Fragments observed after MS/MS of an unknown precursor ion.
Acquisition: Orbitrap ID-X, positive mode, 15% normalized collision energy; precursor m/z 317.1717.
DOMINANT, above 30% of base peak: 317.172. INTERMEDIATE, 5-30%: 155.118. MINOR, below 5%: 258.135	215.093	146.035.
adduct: [M+H]+
formula: C15H20N6O2
groups: amide, tertiary amine, piperidine, pyrazole, pyrimidine
smiles: CNC(=O)CN1CCC(NC(=O)c2cnn3cccnc23)CC1
